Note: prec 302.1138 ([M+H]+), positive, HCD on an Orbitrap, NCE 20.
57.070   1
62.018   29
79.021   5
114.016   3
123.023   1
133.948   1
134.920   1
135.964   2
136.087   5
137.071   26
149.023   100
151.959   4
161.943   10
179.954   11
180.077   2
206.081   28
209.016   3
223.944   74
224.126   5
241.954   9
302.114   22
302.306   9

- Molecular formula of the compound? C15H15N3O4
- Assign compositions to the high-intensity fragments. 206.081 C11H12NO3+; 149.023 C8H5O3+; 137.071 C7H9N2O+; 136.087 C7H10N3+
- What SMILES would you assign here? O=C(NCCCn1ncccc1=O)c1ccc2c(c1)OCO2
